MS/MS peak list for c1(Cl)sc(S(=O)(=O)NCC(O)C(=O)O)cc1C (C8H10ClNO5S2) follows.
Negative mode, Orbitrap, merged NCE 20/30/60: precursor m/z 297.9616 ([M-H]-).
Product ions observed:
297.9610 <36> C8H9ClNO5S2-
209.9447 <100> C5H5ClNO2S2-
173.9682 <8> C5H4NO2S2-
130.9723 <3> C5H4ClS-
77.9649 <32> NO2S-
57.9751 <7> CNS-
